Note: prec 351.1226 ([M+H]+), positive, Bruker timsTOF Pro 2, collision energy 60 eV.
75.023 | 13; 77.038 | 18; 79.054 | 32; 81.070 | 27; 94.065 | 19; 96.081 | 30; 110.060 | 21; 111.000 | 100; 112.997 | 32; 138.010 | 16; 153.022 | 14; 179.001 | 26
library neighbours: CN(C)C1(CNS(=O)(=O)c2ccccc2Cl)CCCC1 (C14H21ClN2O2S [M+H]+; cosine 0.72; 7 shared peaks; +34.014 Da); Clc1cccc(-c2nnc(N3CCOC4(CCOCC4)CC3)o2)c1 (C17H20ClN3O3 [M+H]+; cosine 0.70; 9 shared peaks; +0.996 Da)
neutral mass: 350.1146
candidate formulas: C16H19ClN4O3 (+2.2 ppm), C15H19N4O4P (+2.7 ppm), C10H20F2N2O9 (+4.7 ppm), C13H19FN2O8 (+7.9 ppm), C18H22O5S (-9.9 ppm); 101 CHNOPSFCl formulas within 10 ppm
formula: C16H19ClN4O3
fragments: 111.000 C6H4Cl+, 96.081 C6H10N+, 79.054 C6H7+
smiles: CNC(=O)CC1(O)CCCN(c2nc(-c3cccc(Cl)c3)no2)C1
